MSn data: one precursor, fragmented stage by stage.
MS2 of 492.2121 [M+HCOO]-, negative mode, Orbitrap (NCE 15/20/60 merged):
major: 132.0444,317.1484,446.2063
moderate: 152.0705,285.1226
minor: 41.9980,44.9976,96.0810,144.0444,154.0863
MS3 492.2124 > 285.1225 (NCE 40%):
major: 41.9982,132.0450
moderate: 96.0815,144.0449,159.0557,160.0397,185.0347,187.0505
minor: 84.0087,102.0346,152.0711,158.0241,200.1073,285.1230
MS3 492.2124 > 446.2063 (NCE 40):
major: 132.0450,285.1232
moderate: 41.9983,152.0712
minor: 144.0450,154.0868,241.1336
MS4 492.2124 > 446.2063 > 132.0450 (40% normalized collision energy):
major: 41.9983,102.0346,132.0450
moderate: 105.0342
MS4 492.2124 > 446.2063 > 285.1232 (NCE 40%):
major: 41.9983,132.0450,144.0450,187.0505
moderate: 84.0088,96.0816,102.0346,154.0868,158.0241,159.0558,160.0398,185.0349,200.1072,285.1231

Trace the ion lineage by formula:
C27H30N3O6- -(C11H13NO3)-> C16H17N2O3-
C27H30N3O6- -(CH2O2)-> C26H28N3O4- -(C18H22N2O3)-> C8H6NO-
C27H30N3O6- -(CH2O2)-> C26H28N3O4- -(C10H11NO)-> C16H17N2O3-
FORMULA: C26H29N3O4
SMILES: COC(=O)C(Cc1c[nH]c2ccccc12)NC(=O)C(CC(C)C)N1Cc2ccccc2C1=O
NAME: EiM08-03966
